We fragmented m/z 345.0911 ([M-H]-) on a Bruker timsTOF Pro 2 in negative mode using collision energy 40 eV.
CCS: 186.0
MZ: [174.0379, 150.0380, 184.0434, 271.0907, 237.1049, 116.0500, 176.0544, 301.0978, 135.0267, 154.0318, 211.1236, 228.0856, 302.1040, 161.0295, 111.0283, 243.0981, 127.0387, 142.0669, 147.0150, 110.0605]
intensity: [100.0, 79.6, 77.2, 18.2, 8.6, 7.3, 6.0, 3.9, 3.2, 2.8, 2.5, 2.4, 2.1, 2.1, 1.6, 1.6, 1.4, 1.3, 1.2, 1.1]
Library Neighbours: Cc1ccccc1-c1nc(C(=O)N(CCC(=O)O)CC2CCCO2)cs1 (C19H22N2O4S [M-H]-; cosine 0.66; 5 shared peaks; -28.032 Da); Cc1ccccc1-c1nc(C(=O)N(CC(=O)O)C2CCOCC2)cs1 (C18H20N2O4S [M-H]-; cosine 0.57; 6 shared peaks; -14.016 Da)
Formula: C17H18N2O4S
Smiles: c1ccc(C)c(-c2nc(C(=O)NC3(C(=O)O)CCOCC3)cs2)c1
Name: 4-[2-(2-methylphenyl)-1,3-thiazole-4-amido]oxane-4-carboxylic acid
